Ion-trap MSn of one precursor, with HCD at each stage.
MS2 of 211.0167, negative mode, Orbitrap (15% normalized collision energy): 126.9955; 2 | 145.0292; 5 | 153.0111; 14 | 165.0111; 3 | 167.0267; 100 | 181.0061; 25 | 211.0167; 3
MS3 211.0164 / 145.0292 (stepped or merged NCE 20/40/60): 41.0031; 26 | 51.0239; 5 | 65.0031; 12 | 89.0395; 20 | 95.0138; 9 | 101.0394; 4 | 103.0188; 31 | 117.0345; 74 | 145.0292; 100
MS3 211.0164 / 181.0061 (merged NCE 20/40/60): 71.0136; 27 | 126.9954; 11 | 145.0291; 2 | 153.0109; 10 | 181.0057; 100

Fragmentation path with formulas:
C10H8ClO3-, minus CH3ClO gives C9H5O2-
C10H8ClO3-, minus CH2O gives C9H6ClO2-
Which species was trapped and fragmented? [M-H]-. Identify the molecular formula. C10H9ClO3. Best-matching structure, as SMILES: O1CCC(C(=O)O)c2cc(Cl)ccc21.
